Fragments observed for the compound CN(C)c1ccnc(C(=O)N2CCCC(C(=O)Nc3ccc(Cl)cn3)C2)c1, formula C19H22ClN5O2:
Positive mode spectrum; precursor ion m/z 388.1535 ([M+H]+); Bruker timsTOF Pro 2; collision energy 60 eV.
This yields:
Strong, > 30 % | 121.0763 [C7H9N2+]
Medium, 5–30 % | 106.0527 [C6H6N2+] 94.0653 [C6H8N+] 93.0575 [C6H7N+] 79.0417 [C5H5N+]
Weak, ≤ 5 % | 92.0497 [C6H6N+] 81.0574 [C5H7N+] 80.0495 [C5H6N+] 95.0624 [C5H7N2+] 104.0497 [C7H6N+]
Collision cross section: 197.9
